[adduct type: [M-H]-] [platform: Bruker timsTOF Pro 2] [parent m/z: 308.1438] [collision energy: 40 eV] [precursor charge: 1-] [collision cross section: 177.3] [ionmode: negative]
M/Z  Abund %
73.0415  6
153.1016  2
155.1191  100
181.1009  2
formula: C15H23N3O2S
fragments: 155.1191 C8H15N2O-; 73.0415 C2H5N2O-
groups: amide, urea, thiophene
smiles: Cc1ccc(CNC(=O)NCC(=O)NC2CCCCC2)s1
